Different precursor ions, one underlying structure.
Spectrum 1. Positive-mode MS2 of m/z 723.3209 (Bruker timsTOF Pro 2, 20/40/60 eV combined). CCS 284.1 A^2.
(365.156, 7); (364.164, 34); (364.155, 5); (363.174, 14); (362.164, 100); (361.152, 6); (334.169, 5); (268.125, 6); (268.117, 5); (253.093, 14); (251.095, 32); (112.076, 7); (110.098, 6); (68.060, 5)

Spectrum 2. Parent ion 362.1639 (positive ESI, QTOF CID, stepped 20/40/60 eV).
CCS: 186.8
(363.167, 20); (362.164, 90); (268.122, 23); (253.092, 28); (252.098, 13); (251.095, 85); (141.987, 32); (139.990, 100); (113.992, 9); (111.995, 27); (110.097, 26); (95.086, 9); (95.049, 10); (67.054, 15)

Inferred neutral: 361.1568 from 723.3209 as [2M+H]+, 361.1566 from 362.1639 as [M+H]+
Q: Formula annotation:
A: C19H24ClN3O2
Q: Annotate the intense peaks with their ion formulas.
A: from the [M+H]+ precursor, 268.122 C13H19ClN3O+; 251.095 C13H16ClN2O+; 139.990 C6H3ClNO+; 111.995 C5H3ClN+; 110.097 C7H12N+
Q: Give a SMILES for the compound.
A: O=C(NC1CCCCCN(C(=O)c2ccncc2Cl)C1)C1CC12CC2
